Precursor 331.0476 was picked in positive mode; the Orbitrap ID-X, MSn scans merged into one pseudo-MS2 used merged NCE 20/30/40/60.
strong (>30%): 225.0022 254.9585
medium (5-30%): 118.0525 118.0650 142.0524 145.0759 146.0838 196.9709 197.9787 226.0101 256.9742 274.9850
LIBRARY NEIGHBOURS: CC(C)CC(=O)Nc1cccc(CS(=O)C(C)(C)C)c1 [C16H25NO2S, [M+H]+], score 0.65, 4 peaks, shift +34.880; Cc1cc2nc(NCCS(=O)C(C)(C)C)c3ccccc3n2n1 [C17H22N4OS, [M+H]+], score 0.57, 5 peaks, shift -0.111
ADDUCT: [M+H]+
FORMULA: C13H19BrN2OS
FRAGMENTS: 274.9850 C9H12BrN2OS+, 256.9742 C9H10BrN2S+, 254.9585 C9H8BrN2S+, 226.0101 C9H11BrN2+, 225.0022 C9H10BrN2+, 196.9709 C7H6BrN2+, 145.0759 C9H9N2+, 118.0650 C8H8N+
NEUTRAL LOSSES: C4H8 (butene) to 274.9850
SMILES: C1CCC(c2cncc(Br)c2)N1[S+]([O-])C(C)(C)C
